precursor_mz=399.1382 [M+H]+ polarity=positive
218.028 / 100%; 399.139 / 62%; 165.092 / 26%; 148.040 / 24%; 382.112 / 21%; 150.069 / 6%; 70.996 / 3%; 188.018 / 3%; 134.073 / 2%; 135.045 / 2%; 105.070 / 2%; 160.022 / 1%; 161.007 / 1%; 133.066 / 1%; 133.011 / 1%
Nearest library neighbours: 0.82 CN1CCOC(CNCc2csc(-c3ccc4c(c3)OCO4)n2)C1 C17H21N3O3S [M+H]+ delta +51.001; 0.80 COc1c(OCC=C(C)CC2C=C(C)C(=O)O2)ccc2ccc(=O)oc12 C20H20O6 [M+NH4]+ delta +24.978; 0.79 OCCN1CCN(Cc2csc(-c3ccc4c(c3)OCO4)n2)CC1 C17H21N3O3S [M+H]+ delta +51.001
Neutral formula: C21H22N2O4S
Identify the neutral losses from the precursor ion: H3N (ammonia) to 382.112
Which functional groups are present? methoxy; secondary amine; benzene ring; thiazole
Give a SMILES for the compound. COc1ccc(CCNCc2csc(-c3ccc4c(c3)OCO4)n2)cc1OC
Instrument: Bruker timsTOF Pro 2
CE: stepped 20/40/60 eV
CCS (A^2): 191.7
